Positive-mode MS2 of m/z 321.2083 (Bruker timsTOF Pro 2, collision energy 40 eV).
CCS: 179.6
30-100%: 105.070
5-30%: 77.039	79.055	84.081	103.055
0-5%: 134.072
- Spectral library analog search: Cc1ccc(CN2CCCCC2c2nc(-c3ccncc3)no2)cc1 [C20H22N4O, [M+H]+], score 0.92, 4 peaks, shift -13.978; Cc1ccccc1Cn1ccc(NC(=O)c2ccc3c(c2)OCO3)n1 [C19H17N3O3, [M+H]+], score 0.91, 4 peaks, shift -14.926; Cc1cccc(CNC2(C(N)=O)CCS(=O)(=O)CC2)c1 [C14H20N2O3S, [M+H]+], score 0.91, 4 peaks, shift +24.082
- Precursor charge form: [M+H]+
- From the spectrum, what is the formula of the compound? C20H24N4
- Which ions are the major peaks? 105.070 C8H9+; 103.055 C8H7+; 84.081 C5H10N+; 79.055 C6H7+; 77.039 C6H5+
- How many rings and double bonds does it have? 11
- Can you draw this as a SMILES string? Cc1ccc(C#N)c(NC2CCN(C(C)c3ccccc3)CC2)n1
